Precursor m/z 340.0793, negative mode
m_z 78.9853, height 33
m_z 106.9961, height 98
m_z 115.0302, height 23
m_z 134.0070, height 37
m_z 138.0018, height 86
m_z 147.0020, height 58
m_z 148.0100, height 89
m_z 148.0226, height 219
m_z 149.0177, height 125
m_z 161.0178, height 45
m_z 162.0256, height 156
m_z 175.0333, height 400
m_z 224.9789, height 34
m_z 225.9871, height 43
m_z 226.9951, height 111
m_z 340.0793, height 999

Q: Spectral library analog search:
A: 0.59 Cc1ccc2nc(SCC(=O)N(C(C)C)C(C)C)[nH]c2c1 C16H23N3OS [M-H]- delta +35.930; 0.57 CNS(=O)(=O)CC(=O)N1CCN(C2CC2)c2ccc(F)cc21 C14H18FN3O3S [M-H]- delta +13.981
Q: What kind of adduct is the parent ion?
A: [M-H]-
Q: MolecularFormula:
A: C14H19N3O3S2
Q: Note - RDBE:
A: 7
Q: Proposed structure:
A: CS(=O)(=O)c1cccc2sc(NCCN3CCOCC3)nc12
Q: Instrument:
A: Orbitrap ID-X, MSn scans merged into one pseudo-MS2
Q: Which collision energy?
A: NCE 20/40/60 merged
